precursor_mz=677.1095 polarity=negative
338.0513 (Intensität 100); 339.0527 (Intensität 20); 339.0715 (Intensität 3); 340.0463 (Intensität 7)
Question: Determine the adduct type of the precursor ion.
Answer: [2M-H]-
Question: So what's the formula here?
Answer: C15H14FNO5S
Question: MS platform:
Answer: Bruker timsTOF Pro 2
Question: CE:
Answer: 20 eV
Question: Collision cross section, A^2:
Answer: 233.1
